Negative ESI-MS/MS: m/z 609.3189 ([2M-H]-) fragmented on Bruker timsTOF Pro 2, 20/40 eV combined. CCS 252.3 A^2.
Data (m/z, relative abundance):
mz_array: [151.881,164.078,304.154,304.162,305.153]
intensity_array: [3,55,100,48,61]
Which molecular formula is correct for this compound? C17H23NO4
Fragment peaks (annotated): 304.154 C17H22NO4-
